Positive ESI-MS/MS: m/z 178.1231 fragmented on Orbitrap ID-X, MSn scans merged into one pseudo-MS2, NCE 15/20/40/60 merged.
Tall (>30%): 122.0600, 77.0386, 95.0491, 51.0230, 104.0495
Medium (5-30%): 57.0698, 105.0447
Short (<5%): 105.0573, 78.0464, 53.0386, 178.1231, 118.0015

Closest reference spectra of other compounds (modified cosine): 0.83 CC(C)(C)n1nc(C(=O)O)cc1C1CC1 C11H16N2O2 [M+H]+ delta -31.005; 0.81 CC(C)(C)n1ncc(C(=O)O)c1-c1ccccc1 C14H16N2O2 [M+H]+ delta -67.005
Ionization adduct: [M+H]+
What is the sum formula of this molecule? C11H15NO
Can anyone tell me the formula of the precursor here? C11H16NO+
Peak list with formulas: 122.0600 C7H8NO+; 105.0573 C7H7N+; 104.0495 C7H6N+; 77.0386 C6H5+; 57.0698 C4H9+
Which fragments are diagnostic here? 77.0386 = phenyl, 57.0698 = butyl cation
What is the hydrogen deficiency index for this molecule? 5
Annotated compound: n-tert-butyl-alpha-phenylnitrone
What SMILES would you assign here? CC(C)(C)[N+]([O-])=Cc1ccccc1
